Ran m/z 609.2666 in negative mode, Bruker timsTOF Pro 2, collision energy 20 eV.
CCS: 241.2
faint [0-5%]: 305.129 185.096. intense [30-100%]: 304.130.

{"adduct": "[2M-H]-", "formula": "C15H19N3O4", "smiles": "O=C(O)CN1CCCCC(NC(=O)Cc2cccnc2)C1=O"}
